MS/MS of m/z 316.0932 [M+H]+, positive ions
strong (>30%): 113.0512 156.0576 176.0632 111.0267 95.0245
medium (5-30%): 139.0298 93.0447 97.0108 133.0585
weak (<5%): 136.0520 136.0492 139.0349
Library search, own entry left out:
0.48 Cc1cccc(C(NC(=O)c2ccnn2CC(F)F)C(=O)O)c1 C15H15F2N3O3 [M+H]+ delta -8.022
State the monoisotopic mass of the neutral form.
315.0853
From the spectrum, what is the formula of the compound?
C13H15F2N3O2S
Exercise: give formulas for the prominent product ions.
176.0632 C6H8F2N3O+; 139.0298 C6H4FN2O+; 133.0585 C5H7F2N2+; 113.0512 C5H6FN2+; 111.0267 C6H7S+; 97.0108 C5H5S+; 95.0245 C4H3N2O+; 93.0447 C5H5N2+
Does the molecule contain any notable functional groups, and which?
amide, alcohol, thiophene, pyrazole
Structure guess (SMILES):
c1cnn(CC(F)F)c1C(=O)NC(CCO)c1cccs1
Give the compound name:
1-(2,2-difluoroethyl)-N-[3-hydroxy-1-(thiophen-2-yl)propyl]-1H-pyrazole-5-carboxamide
MS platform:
Bruker timsTOF Pro 2
Collision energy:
40 eV
CCS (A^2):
169.5
